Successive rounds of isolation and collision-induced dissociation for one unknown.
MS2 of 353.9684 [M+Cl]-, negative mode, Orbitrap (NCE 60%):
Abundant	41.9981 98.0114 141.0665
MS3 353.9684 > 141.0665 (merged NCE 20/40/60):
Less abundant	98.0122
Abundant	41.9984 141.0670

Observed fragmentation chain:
C10H14BrClN3O2S- -(C4H5BrClNS)-> C6H9N2O2-
1. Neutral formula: C10H14BrN3O2S
2. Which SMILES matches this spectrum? CC(C)C(NC(=O)Nc1cscc1Br)C(N)=O
